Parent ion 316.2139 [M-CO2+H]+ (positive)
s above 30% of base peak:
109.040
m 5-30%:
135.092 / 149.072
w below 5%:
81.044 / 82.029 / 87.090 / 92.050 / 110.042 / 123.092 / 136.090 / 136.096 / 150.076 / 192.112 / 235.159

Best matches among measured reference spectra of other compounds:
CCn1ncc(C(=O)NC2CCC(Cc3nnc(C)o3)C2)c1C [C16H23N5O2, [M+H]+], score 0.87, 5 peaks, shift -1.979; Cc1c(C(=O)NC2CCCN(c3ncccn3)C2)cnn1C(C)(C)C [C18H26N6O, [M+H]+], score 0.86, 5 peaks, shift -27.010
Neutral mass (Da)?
359.1957
So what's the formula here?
C18H25N5O3
Which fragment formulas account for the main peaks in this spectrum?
149.072 C8H9N2O+; 135.092 C8H11N2+; 109.040 C5H5N2O+
Structure, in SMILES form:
CCc1nc(C)c(CNC(=O)C2CC(=O)N(C)C2c2cnn(C)c2C)o1
Instrument:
Bruker timsTOF Pro 2
CE:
40 eV
Collision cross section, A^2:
183.9
